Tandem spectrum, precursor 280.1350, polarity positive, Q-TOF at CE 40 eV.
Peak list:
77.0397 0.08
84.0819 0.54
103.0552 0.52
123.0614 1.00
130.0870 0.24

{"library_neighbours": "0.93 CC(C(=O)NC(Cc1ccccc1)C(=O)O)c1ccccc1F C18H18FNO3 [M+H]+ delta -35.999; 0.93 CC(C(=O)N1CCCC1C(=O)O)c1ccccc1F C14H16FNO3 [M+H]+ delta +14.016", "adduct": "[M+H]+", "formula": "C15H18FNO3", "fragments": "130.0870 C6H12NO2+; 123.0614 C8H8F+; 84.0819 C5H10N+", "diagnostic_ions": "84.0819 = tetrahydropyridinium (piperidine type)", "groups": "carboxylic acid, amide, benzene ring, piperidine, aryl fluoride", "smiles": "CC(C(=O)N1CCCCC1C(=O)O)c1ccccc1F", "name": "(2R)-1-[2-(2-fluorophenyl)propanoyl]piperidine-2-carboxylic acid"}
